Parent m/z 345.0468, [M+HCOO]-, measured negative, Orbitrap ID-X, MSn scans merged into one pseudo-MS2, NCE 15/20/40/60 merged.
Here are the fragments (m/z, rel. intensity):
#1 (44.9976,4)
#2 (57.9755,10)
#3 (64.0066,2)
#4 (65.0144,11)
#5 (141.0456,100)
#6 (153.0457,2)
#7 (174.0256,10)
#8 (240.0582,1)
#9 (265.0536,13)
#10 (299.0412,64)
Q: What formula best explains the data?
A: C16H13ClN2S
Q: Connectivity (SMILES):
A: NC(=S)c1cn(Cc2ccc(Cl)cc2)c2ccccc12
